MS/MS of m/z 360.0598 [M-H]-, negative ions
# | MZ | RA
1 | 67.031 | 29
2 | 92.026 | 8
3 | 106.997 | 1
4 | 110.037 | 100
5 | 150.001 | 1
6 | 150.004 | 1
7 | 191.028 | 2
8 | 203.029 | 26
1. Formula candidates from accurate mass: C15H15N5O2S2 (+1.0 ppm), C13H16ClN3O7 (-1.7 ppm), C14H17ClF5NS (-5.4 ppm), C10H19Cl2FN5O2P (+9.2 ppm); 126 CHNOPSFCl formulas within 10 ppm
2. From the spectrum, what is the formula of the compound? C15H15N5O2S2
3. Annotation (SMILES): NC(=O)c1cnn(CCc2nc3sc4c(c3c(=O)[nH]2)CCSC4)c1
4. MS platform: Bruker timsTOF Pro 2
5. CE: 60 eV
6. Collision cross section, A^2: 181.7
